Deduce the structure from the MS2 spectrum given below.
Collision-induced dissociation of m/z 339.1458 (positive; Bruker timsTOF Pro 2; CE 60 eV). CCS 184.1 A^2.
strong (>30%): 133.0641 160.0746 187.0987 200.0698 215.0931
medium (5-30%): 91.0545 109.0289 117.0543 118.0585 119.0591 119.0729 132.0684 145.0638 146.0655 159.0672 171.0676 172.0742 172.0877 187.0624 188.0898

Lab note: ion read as [M+H]+, so M = 339.1458 - 1.0073 = 338.1385 Da.
The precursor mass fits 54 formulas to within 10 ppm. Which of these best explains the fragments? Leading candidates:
C15H19FN4O4 -1.5 ppm, 96%
C9H20FN8O3P +1.5 ppm, 96%
C18H18N4O3 +1.9 ppm, 96%
C12H19N8O2P +4.9 ppm, 95%
Candidate C18H18N4O3 preferred (+1.9 ppm, RDBE 12); candidates such as C15H19FN4O4 achieve the same coverage only with more heteroatom kinds.
Which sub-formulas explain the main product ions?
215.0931 C11H11N4O+, loss of C7H8O2
187.0987 C10H11N4+, loss of C8H8O3
171.0676 C9H7N4+, loss of C9H12O3
133.0641 C9H9O+, loss of C9H10N4O2
109.0289 C6H5O2+, loss of C12H14N4O
Fragment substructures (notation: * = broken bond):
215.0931 *C(C)C(=O)Nc1cccc(-c2nnc[nH]2)c1
109.0289 *Oc1ccc(O*)cc1
Pretty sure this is 2-(4-methoxyphenoxy)-N-[3-(4H-1,2,4-triazol-3-yl)phenyl]propanamide, C18H18N4O3, SMILES n1c[nH]c(-c2cccc(NC(=O)C(C)Oc3ccc(OC)cc3)c2)n1.
